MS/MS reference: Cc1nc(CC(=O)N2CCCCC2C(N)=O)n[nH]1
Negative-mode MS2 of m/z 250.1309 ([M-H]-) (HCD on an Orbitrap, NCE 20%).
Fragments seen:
+ below 5% | 139.0620 [C5H7N4O-], 140.0461
++ 5-30% | 96.0563 [C4H6N3-], 153.0664 [C7H9N2O2-], 233.1038 [C11H13N4O2-], 250.1305 [C11H16N5O2-]
+++ above 30% of base peak | 122.0356 [C5H4N3O-], 232.1199 [C11H14N5O-]
